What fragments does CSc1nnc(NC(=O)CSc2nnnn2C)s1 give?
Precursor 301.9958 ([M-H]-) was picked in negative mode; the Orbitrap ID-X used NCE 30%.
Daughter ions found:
55.030 : 999 | 57.975 : 510 "CNS-" | 112.981 : 702 "C3HN2OS-" | 115.008 : 215 "C2H3N4S-" | 169.018 : 131 | 171.964 : 171 "C4H2N3OS2-" | 197.024 : 405 | 228.012 : 128 "C5H6N7S2-"
